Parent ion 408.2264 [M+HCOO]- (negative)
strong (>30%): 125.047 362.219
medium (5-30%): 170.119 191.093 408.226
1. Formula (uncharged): C18H29N5O3
2. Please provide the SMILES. CCCC1CC(C(=O)N2CCC(n3cnc(C(N)=O)c3N)CC2)CCO1
3. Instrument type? Bruker timsTOF Pro 2
4. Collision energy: 20 eV
5. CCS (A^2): 219.6
